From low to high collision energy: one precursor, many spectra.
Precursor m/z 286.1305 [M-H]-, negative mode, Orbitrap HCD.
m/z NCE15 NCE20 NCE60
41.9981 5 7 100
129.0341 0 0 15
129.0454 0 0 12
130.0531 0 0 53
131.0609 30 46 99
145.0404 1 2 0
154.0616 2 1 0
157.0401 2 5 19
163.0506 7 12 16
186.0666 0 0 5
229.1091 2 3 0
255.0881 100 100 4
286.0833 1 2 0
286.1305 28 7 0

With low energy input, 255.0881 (C13H11N4O2-) is the prominent product ion; with high energy input, 41.9981 (CNO-) is.
fragments	255.0881 C13H11N4O2-; 157.0401 C9H5N2O-; 131.0609 C8H7N2-; 130.0531 C8H6N2-; 129.0454 C8H5N2-; 41.9981 CNO-
formula	C14H17N5O2
smiles	CNC(=O)NC1CN(C(=O)Cc2ccc3cn[nH]c3c2)C1
